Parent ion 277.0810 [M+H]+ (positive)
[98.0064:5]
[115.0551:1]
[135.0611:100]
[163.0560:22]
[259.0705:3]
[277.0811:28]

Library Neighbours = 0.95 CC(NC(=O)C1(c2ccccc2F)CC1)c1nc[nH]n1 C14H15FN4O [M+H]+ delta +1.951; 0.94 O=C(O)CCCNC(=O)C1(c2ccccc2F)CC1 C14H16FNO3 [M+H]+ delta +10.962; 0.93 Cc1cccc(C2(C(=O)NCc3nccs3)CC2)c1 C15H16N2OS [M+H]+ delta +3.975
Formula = C14H13FN2OS
Fragments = 163.0560 C10H8FO+; 135.0611 C9H8F+; 98.0064 C4H4NS+
Smiles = O=C(NCc1nccs1)C1(c2ccc(F)cc2)CC1
Instrument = Bruker timsTOF Pro 2
Collision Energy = 20 eV
Ccs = 163.7
